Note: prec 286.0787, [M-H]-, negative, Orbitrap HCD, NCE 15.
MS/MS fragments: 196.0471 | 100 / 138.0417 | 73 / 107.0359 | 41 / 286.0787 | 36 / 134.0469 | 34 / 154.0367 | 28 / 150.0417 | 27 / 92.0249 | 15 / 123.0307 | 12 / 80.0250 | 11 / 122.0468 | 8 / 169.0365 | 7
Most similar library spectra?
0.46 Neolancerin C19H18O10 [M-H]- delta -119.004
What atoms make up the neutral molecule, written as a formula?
C9H13N5O6
Formula, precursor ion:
C9H12N5O6-
Exercise: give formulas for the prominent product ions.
196.0471 C6H6N5O3-, 138.0417 C4H4N5O-, 107.0359 C4H3N4-
Double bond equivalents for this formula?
6
What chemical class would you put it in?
Organooxygen compounds / Carbohydrates and carbohydrate conjugates
Name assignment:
Clitocine
Structure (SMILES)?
Nc1ncnc(NC2OC(CO)C(O)C2O)c1[N+](=O)[O-]
Most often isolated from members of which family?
Tricholomataceae
